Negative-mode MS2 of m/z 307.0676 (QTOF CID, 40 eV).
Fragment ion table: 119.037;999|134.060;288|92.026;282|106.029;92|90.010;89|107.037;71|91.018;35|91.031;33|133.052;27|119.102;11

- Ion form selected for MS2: [M-H]-
- Precursor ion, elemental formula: C13H12FN4O2S-
- Assignment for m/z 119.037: C5H3N4-
- Chemical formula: C13H13FN4O2S
- How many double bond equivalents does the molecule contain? 9
- Library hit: N-(4-cyano-1-ethyl-1H-pyrazol-5-yl)-1-(2-fluorophenyl)methanesulfonamide
- Write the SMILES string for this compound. CCn1ncc(C#N)c1NS(=O)(=O)Cc1ccccc1F
